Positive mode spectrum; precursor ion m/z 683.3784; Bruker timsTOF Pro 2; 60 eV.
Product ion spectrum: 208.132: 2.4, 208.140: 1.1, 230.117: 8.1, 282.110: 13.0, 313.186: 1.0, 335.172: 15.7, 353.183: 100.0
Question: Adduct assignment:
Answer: [2M+Na]+
Question: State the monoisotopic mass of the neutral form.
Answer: 330.1943
Question: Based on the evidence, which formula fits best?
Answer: C19H26N2O3
Question: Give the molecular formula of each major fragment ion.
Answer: 353.183 C19H26N2NaO3+, 282.110 C15H17NNaO3+, 230.117 C14H16NO2+
Question: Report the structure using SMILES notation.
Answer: Cc1ccc(O)c(NC(=O)C2CCCCC2C(=O)N2CCCC2)c1
